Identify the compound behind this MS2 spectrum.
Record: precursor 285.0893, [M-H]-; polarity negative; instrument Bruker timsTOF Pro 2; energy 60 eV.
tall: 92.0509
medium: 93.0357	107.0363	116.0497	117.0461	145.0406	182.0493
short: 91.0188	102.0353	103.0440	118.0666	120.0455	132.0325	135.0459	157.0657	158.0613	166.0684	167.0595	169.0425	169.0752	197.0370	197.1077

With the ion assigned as [M-H]-, the free molecule has mass 285.0893 + 1.0073 = 286.0966.
Searched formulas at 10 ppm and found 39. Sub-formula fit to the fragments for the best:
C12H15FN2O5 +0.3 ppm, 98%
C15H14N2O4 +4.3 ppm, 100%
C9H15N6O3P +7.9 ppm, 100%
C10H12F2N6O2 -8.4 ppm, 98%
C8H11FN8O3 +9.7 ppm, 98%
Tied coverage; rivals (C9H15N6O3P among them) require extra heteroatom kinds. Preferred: C15H14N2O4, +4.3 ppm, RDBE 10.
MS2 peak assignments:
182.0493 C11H6N2O-, loss of C4H7O3
145.0406 C8H5N2O-, loss of C7H8O3
117.0461 C7H5N2-, loss of C8H8O4
93.0357 C6H5O-, loss of C9H8N2O3
92.0509 C6H6N-, loss of C9H7NO4
Candidate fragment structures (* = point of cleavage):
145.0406 *CN(*)C(=O)c1cnccc1C
93.0357 *CCc1occc1*
92.0509 *c1cnccc1C
Conclusion: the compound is C1CN(C(=O)c2cnccc2C)C(C(=O)O)c2ccoc21, formula C15H14N2O4.
